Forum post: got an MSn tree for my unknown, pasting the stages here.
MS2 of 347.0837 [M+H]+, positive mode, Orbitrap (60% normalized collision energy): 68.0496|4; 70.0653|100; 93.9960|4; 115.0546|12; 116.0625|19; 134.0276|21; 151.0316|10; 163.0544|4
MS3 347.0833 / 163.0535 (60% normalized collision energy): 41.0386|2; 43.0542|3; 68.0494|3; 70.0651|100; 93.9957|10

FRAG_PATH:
C14H20ClN2O4S+, minus C9H9ClO2 gives C5H11N2O2S+
{"formula": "C14H19ClN2O4S", "smiles": "O=C(O)C(CNS(=O)(=O)N1CCCC1)Cc1ccc(Cl)cc1", "name": "2-[(4-chlorophenyl)methyl]-3-[(pyrrolidine-1-sulfonyl)amino]propanoic acid"}
